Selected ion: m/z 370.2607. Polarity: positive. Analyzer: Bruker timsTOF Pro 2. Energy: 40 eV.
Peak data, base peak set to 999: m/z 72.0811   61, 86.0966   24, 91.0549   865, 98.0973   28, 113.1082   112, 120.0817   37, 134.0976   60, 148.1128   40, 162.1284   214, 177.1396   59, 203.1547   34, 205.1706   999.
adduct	[M+H]+
neutral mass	369.2529
precursor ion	C21H32N5O+
fragments	205.1706 C13H21N2+; 177.1396 C11H17N2+; 162.1284 C11H16N+; 148.1128 C10H14N+; 134.0976 C9H12N+; 113.1082 C6H13N2+; 91.0549 C7H7+; 72.0811 C4H10N+
diagnostic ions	91.0549 = benzyl/tropylium
formula	C21H31N5O
rdbe	9
groups	tertiary amine, urea, benzene ring, pyrazole
smiles	CC(C)Cn1cc(NC(=O)N2CCCN(Cc3ccccc3)CC2C)cn1
